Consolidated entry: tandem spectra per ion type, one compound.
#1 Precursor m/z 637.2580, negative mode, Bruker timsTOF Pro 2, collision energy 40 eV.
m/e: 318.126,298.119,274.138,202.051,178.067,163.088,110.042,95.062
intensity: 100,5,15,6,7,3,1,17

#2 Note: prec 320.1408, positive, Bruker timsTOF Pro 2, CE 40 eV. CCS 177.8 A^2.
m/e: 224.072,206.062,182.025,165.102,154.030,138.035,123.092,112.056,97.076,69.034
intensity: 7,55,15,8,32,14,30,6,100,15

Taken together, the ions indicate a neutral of 319.1326 from 637.2580 as [2M-H]-, 319.1335 from 320.1408 as [M+H]+.
Formula	C16H18FN3O3
Fragments	from the [2M-H]- precursor, 318.126 C16H17FN3O3-; 298.119 C16H16N3O3-; 202.051 C11H8NO3-; 178.067 C10H9FNO-; 95.062 C5H7N2-
Smiles	Cc1cc(C)n(C(C)CC(=O)Nc2cc(C(=O)O)ccc2F)n1
Name	3-[3-(3,5-dimethyl-1H-pyrazol-1-yl)butanamido]-4-fluorobenzoic acid
